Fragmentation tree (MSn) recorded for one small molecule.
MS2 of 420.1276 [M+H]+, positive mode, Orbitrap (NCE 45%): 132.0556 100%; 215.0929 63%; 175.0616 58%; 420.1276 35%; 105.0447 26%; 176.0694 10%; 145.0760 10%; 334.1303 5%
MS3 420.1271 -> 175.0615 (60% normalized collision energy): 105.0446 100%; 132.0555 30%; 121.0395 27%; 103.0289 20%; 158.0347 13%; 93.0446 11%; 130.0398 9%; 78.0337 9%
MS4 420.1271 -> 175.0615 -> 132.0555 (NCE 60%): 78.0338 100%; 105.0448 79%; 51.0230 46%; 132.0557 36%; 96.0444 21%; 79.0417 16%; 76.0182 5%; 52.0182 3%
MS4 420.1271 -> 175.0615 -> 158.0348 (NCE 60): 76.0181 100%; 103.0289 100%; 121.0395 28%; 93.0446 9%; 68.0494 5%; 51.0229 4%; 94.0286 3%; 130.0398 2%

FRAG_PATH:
C19H17F3N5O3+ -(C11H10F3NO2)-> C8H7N4O+ -(CHNO)-> C7H6N3+
C19H17F3N5O3+ -(C11H10F3NO2)-> C8H7N4O+ -(H3N)-> C8H4N3O+
FORMULA: C19H16F3N5O3
SMILES: O=C(Cn1nc(-c2cccnc2)n(C2CC2)c1=O)Nc1ccc(OC(F)(F)F)cc1
